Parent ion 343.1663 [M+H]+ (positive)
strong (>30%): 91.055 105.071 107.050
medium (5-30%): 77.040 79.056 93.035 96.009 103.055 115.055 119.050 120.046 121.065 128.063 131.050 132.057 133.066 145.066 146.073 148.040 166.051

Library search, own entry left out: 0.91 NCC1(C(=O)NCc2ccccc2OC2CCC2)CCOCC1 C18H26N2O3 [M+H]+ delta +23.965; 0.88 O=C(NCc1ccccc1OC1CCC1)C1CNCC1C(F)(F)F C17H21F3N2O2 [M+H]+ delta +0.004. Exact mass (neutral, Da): 342.1580. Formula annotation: C19H22N2O4. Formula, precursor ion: C19H23N2O4+. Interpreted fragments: 146.073 C10H10O+; 133.066 C9H9O+; 131.050 C9H7O+; 107.050 C7H7O+; 105.071 C8H9+; 91.055 C7H7+; 79.056 C6H7+; 77.040 C6H5+. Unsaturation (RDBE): 10. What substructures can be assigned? amide, benzene ring. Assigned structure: O=C(NCc1ccccc1OC1CCC1)c1ncoc1C1CCCO1. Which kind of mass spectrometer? Bruker timsTOF Pro 2. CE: 60 eV. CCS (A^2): 182.1.
